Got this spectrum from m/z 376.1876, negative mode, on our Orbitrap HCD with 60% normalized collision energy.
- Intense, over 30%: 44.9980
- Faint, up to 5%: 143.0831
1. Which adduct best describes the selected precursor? [M+HCOO]-
2. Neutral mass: 331.1896
3. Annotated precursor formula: C19H26N3O5-
4. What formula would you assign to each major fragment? 143.0831 C6H11N2O2-
5. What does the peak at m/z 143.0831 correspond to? C6H11N2O2-
6. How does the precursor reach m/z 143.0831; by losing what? C13H15NO3
7. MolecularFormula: C18H25N3O3
8. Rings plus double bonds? 8
9. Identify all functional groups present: amide, urea, benzene ring
10. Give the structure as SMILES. Cc1ccc2c(c1)C(NC(=O)NCC1CCC(C(N)=O)O1)C(C)C2
